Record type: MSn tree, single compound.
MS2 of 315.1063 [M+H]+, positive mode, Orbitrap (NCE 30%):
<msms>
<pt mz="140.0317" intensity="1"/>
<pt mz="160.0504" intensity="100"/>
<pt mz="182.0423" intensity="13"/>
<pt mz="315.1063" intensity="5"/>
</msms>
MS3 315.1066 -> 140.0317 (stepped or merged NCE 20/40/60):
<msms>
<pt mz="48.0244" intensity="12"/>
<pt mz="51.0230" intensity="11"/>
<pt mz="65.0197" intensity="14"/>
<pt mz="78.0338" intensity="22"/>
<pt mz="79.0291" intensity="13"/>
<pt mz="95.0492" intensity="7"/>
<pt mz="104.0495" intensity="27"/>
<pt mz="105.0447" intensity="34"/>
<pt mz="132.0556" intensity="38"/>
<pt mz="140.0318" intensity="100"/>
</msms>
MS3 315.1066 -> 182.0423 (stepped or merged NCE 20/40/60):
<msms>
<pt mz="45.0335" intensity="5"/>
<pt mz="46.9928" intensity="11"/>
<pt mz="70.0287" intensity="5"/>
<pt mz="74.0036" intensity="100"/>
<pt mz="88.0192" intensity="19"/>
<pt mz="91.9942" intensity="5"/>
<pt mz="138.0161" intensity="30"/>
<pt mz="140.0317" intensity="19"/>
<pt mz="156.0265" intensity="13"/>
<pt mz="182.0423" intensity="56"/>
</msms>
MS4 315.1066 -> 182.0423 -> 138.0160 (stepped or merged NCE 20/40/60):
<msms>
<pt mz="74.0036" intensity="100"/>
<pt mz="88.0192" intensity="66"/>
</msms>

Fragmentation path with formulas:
C13H14F3N4O2+ -(C9H9N3O)-> C4H5F3NO+
C13H14F3N4O2+ -(C7H7N3)-> C6H7F3NO2+ -(C2H4O)-> C4H3F3NO+
1. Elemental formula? C13H13F3N4O2
2. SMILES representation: Nc1ccn2ncc(C(=O)N3CCOC(C(F)(F)F)C3)c2c1
